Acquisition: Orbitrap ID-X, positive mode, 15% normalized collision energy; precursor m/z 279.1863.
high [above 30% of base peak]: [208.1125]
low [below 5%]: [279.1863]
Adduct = [M+H]+
Neutral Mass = 278.1783
Candidate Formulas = C16H23FN2O (-1.5 ppm), C19H22N2 (+2.6 ppm), C18H27Cl (-4.0 ppm), C9H20F2N8 (+4.0 ppm); 5 CHNOPSFCl formulas within 5 ppm
Formula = C19H22N2
Fragments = 208.1125 C15H14N+
Smiles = Cc1ccc(C(=CCN2CCCC2)c2ccccn2)cc1
Name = triprolidine
